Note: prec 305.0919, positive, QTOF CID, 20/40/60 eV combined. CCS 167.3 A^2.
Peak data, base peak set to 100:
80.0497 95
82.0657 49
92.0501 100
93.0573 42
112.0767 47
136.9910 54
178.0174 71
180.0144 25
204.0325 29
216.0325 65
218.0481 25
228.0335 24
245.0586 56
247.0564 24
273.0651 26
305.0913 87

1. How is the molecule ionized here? [M+H]+
2. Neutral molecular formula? C13H13ClN6O
3. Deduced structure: COC1CN(c2ncc(C#N)cc2Cl)CC1c1c[nH]nn1
